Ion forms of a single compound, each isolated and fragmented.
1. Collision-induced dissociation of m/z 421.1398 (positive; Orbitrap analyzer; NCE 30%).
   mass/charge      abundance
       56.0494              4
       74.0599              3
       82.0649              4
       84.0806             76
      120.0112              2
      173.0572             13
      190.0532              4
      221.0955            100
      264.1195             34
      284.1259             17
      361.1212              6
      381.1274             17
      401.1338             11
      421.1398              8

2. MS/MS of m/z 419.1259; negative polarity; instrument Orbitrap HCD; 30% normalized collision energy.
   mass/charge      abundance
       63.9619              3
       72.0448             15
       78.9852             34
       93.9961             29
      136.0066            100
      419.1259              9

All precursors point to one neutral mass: 420.1325 from 421.1398 as [M+H]+, 420.1332 from 419.1259 as [M-H]-.
formula	C18H23F3N2O4S
fragments	from the [M-H]- precursor, 93.9961 CH4NO2S-; 72.0448 C3H6NO-; 63.9619 O2S-
smiles	CNC(=O)CS(=O)(=O)C1CCN(C(=O)CCc2ccc(C(F)(F)F)cc2)CC1
